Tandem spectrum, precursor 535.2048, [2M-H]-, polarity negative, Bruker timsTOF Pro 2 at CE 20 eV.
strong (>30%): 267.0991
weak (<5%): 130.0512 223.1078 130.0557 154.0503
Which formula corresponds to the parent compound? C12H16N2O5
Inferred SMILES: Cc1noc(C)c1CC(=O)N1CCOCC1C(=O)O
